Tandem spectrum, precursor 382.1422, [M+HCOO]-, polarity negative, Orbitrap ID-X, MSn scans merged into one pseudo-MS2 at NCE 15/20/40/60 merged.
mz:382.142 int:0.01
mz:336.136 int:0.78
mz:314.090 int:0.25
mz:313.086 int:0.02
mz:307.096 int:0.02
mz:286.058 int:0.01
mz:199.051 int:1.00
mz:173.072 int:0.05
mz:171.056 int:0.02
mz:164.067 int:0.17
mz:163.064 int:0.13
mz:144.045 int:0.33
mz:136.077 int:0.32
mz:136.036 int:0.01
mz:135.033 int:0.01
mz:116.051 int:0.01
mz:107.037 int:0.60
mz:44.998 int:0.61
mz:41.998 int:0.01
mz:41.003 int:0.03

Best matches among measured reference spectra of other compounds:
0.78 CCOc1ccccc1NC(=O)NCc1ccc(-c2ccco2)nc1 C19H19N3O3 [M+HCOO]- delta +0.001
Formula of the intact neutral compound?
C19H19N3O3
Write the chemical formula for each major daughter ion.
336.136 C19H18N3O3-; 199.051 C11H7N2O2-; 173.072 C10H9N2O-; 163.064 C9H9NO2-; 144.045 C9H6NO-; 136.077 C8H10NO-; 107.037 C6H5NO-; 41.003 C2HO-
Structure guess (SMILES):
CCOc1ccc(NC(=O)NCc2ccnc(-c3ccco3)c2)cc1
